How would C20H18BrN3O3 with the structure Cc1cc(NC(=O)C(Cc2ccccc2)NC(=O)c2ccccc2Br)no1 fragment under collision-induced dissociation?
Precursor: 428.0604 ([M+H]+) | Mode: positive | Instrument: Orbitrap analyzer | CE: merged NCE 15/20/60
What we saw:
high, >30%:
182.9438 [C7H4BrO+],302.0178 [C15H13BrNO+]
mid, 5-30%:
330.0129 [C16H13BrNO2+]
low, <5%:
99.0550 [C4H7N2O+],94.0408
